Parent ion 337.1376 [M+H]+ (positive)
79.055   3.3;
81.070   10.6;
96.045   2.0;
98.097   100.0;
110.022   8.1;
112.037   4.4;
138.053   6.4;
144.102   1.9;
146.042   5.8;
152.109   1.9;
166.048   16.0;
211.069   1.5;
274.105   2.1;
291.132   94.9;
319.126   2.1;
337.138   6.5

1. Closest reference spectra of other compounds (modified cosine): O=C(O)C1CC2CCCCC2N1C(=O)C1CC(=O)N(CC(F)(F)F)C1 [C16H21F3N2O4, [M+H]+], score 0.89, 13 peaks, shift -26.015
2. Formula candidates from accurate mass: C14H19F3N2O4 (+1.9 ppm), C10H18F2N8OS (+3.2 ppm), C17H16N6O2 (-9.4 ppm); 62 CHNOPSFCl formulas within 10 ppm
3. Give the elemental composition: C14H19F3N2O4
4. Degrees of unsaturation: 5
5. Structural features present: carboxylic acid; amide; lactam; trifluoromethyl
6. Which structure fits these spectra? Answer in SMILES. O=C(NC1(C(=O)O)CCCCC1)C1CC(=O)N(CC(F)(F)F)C1
7. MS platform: Bruker timsTOF Pro 2
8. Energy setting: stepped 20/40/60 eV
9. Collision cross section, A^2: 165.8
